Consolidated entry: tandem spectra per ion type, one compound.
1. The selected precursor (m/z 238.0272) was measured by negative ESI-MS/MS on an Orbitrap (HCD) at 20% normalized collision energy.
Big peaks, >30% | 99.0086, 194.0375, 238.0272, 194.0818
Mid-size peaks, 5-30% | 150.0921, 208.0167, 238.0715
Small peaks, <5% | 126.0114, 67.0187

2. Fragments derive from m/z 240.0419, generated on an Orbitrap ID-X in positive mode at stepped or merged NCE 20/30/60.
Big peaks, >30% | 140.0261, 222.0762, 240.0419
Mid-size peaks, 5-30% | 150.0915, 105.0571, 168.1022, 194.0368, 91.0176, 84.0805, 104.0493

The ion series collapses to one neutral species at 239.0345 from 238.0272 as [M-H]-; 239.0346 from 240.0419 as [M+H]+.
FORMULA	C11H10ClNO3
FRAGMENTS	from the [M+H]+ precursor, 194.0368 C10H9ClNO+, 140.0261 C7H7ClN+, 105.0571 C7H7N+, 104.0493 C7H6N+
SMILES	O=C(O)C1CC(=O)N(c2cccc(Cl)c2)C1
